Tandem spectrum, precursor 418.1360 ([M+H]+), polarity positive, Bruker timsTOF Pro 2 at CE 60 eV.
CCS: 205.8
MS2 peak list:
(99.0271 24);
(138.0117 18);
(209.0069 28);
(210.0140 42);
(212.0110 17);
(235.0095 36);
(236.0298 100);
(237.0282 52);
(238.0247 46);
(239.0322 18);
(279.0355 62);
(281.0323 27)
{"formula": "C21H24ClN3O2S", "smiles": "C#CCN(CC1CCCO1)C(=O)NC(C)c1sc(-c2ccc(Cl)cc2)nc1C", "name": "1-{1-[2-(4-chlorophenyl)-4-methyl-1,3-thiazol-5-yl]ethyl}-3-[(oxolan-2-yl)methyl]-3-(prop-2-yn-1-yl)urea"}
